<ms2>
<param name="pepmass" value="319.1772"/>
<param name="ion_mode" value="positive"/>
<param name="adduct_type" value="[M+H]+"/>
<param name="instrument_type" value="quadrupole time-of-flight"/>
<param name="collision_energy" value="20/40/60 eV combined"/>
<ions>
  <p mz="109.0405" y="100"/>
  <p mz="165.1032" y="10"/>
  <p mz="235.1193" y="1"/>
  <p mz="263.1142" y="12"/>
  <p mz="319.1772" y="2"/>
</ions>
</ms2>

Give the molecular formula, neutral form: C16H22N4O3
Enter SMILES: Cc1cc(C(=O)N(C2CC2)C2CC(=O)NC2=O)nn1C(C)(C)C
